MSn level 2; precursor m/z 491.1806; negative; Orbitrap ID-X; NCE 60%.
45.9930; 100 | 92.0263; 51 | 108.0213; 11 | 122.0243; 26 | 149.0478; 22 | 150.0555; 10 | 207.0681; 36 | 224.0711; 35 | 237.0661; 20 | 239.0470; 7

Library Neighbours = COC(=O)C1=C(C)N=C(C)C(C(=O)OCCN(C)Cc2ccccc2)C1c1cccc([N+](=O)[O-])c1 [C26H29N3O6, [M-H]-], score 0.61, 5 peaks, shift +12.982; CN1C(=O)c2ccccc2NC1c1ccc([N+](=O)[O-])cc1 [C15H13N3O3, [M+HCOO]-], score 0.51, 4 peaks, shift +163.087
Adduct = [M-H]-
Candidate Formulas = C19H29F5N2O7 (-3.3 ppm), C27H28N2O7 (-3.6 ppm), C13H30F2N10O4S2 (+3.6 ppm), C26H28F4N2OS (+4.1 ppm); 166 CHNOPSFCl formulas within 5 ppm
Formula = C27H28N2O7
Precursor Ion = C27H27N2O7-
Fragments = 237.0661 C14H9N2O2-, 150.0555 C8H8NO2-, 149.0478 C8H7NO2-, 122.0243 C6H4NO2-, 108.0213 C6H4O2-, 92.0263 C6H4O-, 45.9930 NO2-
Class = Hydropyridines
Name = cilnidipine
Smiles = COCCOC(=O)C1=C(C)NC(C)=C(C(=O)OCC=Cc2ccccc2)C1c1cccc([N+](=O)[O-])c1
